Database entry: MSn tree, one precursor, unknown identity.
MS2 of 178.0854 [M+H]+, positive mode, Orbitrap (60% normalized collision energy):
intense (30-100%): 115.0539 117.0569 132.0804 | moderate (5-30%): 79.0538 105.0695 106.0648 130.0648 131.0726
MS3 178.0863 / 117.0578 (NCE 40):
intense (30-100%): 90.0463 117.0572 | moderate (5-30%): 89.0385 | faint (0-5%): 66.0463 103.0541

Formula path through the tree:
C10H12NO2+, minus C2H5O2 gives C8H7N+
1. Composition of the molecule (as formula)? C10H11NO2
2. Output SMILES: C1(C(=O)O)CCNc2ccccc21
